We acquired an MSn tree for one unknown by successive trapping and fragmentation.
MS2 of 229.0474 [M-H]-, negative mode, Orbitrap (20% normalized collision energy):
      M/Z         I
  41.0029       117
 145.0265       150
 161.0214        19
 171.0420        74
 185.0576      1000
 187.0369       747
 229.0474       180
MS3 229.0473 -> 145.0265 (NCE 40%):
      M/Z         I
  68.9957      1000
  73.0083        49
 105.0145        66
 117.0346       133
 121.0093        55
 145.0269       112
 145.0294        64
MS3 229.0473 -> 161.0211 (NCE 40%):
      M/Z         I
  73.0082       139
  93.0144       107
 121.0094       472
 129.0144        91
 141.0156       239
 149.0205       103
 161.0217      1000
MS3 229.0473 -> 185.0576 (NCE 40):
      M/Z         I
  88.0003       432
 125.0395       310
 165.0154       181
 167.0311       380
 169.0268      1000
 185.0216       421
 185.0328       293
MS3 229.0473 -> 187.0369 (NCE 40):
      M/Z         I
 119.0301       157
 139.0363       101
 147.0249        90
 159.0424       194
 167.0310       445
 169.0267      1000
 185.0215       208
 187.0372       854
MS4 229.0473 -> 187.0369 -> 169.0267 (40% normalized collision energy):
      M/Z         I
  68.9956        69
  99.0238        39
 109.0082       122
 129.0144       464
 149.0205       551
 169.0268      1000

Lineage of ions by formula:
C11H8F3O2- -(C4H4O2)-> C7H4F3-
C11H8F3O2- -(CH5FO2)-> C10H3F2-
C11H8F3O2- -(CO2)-> C10H8F3-
C11H8F3O2- -(C2H2O)-> C9H6F3O- -(H2O)-> C9H4F3-
Give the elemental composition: C11H9F3O2. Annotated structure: O=C(O)C1(c2cccc(C(F)(F)F)c2)CC1.
